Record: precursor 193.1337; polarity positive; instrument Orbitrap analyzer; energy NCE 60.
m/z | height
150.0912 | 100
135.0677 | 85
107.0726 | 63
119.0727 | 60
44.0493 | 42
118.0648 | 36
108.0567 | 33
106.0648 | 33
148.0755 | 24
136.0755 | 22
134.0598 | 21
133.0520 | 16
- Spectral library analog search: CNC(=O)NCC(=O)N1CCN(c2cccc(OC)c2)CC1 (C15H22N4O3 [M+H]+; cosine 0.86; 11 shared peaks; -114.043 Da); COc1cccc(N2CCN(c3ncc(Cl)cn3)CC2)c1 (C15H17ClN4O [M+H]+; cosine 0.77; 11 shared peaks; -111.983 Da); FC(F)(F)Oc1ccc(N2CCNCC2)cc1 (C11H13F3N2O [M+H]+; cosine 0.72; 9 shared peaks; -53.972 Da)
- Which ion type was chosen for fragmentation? [M+H]+
- Formula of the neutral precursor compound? C11H16N2O
- MS2 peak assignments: 150.0912 C9H12NO+, 135.0677 C8H9NO+, 119.0727 C8H9N+, 107.0726 C7H9N+, 44.0493 C2H6N+
- What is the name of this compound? 1-(3-Methoxyphenyl)piperazine
- Best-matching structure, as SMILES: COc1cccc(N2CCNCC2)c1
